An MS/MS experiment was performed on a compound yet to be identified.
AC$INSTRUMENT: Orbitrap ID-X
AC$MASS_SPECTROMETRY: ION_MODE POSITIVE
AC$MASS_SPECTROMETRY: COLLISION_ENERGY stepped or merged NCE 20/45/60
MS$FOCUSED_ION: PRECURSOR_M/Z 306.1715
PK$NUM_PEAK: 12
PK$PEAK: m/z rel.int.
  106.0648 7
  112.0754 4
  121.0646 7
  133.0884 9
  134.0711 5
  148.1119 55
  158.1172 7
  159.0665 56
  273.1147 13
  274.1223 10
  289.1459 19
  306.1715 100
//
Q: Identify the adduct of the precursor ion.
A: [M+H]+
Q: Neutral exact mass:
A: 305.1640
Q: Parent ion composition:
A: C18H20N5+
Q: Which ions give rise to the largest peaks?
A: 289.1459 C18H17N4+, 274.1223 C17H14N4+, 273.1147 C17H13N4+, 159.0665 C8H7N4+, 134.0711 C7H8N3+
Q: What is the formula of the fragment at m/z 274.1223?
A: C17H14N4+
Q: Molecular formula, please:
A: C18H19N5
Q: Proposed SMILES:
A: CC(C)c1ccc(C2N=C(N)Nc3nc4ccccc4n32)cc1
